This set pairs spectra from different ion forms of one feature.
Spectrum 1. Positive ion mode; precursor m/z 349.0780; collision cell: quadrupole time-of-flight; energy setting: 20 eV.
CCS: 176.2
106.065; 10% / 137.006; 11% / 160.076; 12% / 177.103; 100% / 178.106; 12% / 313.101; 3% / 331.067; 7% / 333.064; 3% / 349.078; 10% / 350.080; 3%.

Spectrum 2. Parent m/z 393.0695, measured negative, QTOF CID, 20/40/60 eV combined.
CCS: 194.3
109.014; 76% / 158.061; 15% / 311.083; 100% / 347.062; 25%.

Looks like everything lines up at 348.0707 from 349.0780 as [M+H]+; 348.0713 from 393.0695 as [M+HCOO]- neutral.
Question: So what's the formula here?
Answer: C17H17ClN2O2S
Question: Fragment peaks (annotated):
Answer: from the [M+HCOO]- precursor, 347.062 C17H16ClN2O2S-; 311.083 C17H15N2O2S-; 158.061 C10H8NO-
Question: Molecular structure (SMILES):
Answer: O=C(CCc1ccc(Cl)s1)NC1CCN(c2ccccc2)C1=O
Question: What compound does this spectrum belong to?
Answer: 3-(5-chlorothiophen-2-yl)-N-(2-oxo-1-phenylpyrrolidin-3-yl)propanamide
